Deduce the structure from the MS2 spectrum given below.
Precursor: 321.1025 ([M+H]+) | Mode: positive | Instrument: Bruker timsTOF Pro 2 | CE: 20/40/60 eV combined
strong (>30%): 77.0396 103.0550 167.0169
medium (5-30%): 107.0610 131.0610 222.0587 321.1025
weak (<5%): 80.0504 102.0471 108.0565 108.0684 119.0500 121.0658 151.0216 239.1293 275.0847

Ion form [M+H]+; neutral M computed as 321.1025 - 1.0073 = 320.0952.
Mass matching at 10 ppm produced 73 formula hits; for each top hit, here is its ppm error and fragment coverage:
C11H17FN4O4S -0.7 ppm, 100%
C12H10F2N8O +2.1 ppm, 99%
C12H21N2O4PS -2.3 ppm, 100%
C14H16N4O3S +2.8 ppm, 100%
Equal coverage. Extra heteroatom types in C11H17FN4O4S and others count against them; C14H16N4O3S stands (+2.8 ppm, RDBE 9).
Working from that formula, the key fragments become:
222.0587 C11H12NO2S+, loss of C3H5N3O
167.0169 C8H7O2S+, loss of C6H10N4O
107.0610 C6H7N2+, loss of C8H10N2O3S
103.0550 C8H7+, loss of C6H10N4O3S
77.0396 C6H5+, loss of C8H12N4O3S; phenyl
ID: c1c(CO)nnn1C1CN(S(=O)(=O)c2ccc(C=C)cc2)C1  FORMULA: C14H16N4O3S
